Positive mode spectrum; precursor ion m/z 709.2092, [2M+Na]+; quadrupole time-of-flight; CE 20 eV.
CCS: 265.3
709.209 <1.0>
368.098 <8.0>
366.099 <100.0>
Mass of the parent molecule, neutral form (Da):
343.1090
Top-ranked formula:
C15H21NO6S
